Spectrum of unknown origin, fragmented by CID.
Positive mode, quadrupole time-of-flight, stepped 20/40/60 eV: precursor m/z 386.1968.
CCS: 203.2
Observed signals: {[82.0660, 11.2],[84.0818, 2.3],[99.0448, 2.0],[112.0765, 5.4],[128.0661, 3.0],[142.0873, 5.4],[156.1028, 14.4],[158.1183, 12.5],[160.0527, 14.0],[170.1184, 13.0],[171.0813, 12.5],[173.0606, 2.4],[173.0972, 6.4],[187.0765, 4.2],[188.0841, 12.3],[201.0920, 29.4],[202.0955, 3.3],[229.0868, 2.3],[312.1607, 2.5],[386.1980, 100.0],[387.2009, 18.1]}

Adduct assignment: [M+H]+. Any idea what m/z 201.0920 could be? C13H13O2+. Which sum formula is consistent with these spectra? C22H27NO5. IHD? 10. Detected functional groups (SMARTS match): ester; amide; benzene ring; piperidine; furan. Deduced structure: CCOC(=O)C1CCN(C(=O)COc2ccc3oc4c(c3c2)CCCC4)CC1.
